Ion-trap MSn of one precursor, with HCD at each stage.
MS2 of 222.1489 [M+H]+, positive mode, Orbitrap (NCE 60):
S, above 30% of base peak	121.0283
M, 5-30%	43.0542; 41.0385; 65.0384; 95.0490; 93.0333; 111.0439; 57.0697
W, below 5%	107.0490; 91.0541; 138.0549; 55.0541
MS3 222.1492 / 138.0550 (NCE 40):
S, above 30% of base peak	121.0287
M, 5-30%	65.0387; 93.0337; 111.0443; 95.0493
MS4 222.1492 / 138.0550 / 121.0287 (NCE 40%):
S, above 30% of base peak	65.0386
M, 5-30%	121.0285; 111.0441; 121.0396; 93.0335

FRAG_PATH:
C13H20NO2+, minus C6H12 gives C7H8NO2+, minus H3N gives C7H5O2+
FORMULA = C13H19NO2
SMILES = CCCCCCOc1ccccc1C(N)=O
NAME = exalamide
